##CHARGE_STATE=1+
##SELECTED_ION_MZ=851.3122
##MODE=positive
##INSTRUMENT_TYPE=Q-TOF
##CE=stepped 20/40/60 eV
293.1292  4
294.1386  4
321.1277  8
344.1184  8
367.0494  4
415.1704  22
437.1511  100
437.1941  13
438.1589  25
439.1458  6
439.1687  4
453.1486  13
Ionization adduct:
[2M+Na]+
How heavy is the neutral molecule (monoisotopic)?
414.1613
Deduce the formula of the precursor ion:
C44H52N4NaO8S2+
Based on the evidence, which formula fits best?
C22H26N2O4S
Total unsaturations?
11
Groups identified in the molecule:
amide, sulfonamide, benzene ring, piperidine
Compound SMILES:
O=C(NC1CCN(S(=O)(=O)C2CC2)CC1)C(Oc1ccccc1)c1ccccc1
Annotated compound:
N-[1-(cyclopropanesulfonyl)piperidin-4-yl]-2-phenoxy-2-phenylacetamide
